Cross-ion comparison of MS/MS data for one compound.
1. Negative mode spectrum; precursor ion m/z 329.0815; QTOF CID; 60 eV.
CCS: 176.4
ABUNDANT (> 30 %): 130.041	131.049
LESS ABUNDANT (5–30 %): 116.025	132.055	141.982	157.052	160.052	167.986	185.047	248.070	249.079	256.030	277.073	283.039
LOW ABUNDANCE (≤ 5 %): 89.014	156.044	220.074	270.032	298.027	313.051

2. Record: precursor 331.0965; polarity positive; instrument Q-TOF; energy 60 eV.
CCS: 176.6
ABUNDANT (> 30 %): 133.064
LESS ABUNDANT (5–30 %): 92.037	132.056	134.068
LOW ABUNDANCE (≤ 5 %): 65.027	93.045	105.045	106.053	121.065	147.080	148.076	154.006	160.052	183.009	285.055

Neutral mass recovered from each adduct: 330.0888 from 329.0815 as [M-H]-, 330.0892 from 331.0965 as [M+H]+.
{"formula": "C16H15ClN4O2", "fragments": "from the [M-H]- precursor, 283.039 C14H8ClN4O-; 249.079 C14H9N4O-; 157.052 C8H5N4-; 130.041 C7H4N3-; 116.025 C6H2N3-", "smiles": "COc1ccc(Cl)cc1N(C)C(=O)c1cnc2[nH]c(C)nc2c1"}
